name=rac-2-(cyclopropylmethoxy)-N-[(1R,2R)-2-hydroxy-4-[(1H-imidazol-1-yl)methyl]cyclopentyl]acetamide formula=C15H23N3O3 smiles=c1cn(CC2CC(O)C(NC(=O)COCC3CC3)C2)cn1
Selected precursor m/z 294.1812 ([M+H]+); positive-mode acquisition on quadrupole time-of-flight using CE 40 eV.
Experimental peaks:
#m/z|relative abundance|label
69.0455|12|C3H5N2+
76.0397|10|C2H6NO2+
77.0390|13|C6H5+
79.0547|26|C6H7+
81.0576|8|C5H7N+
91.0548|5|
93.0696|5|
96.0814|100|C6H10N+
97.0655|33|C6H9O+
105.0704|4|
108.0813|14|C7H10N+
114.0923|11|C6H12NO+
123.0926|26|C7H11N2+
126.0923|5|C7H12NO+
150.1283|13|C10H16N+
154.0868|7|C8H12NO2+
172.0976|25|C8H14NO3+
226.1441|5|C12H20NO3+
240.1349|15|C11H18N3O3+
294.1813|5|C15H24N3O3+
